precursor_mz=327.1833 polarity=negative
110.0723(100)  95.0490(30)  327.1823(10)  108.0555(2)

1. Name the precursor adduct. [M-H]-
2. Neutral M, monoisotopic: 328.1899
3. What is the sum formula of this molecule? C18H24N4O2
4. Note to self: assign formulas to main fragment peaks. 110.0723 C5H8N3-, 95.0490 C6H7O-
5. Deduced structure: COc1ccc(CC2CCCN2C(=O)Nc2cc(C)nn2C)cc1
6. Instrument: Bruker timsTOF Pro 2
7. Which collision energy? stepped 20/40/60 eV
8. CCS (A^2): 189.0
